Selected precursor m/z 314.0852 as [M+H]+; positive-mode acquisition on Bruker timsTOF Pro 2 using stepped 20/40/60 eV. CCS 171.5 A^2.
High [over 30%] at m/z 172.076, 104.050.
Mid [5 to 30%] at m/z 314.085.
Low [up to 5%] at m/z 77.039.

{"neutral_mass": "313.0773", "candidate_formulas": "C11H21Cl2N3OS (-1.0 ppm), C8H17FN5O3PS (+1.8 ppm), C17H15NO3S (+2.1 ppm), C10H18ClFN3O3P (+6.7 ppm); 54 CHNOPSFCl formulas within 10 ppm", "formula": "C17H15NO3S", "fragments": "172.076 C11H10NO+; 77.039 C6H5+", "smiles": "c1ccccc1-c1nc(CS(=O)(=O)c2ccccc2)c(C)o1"}
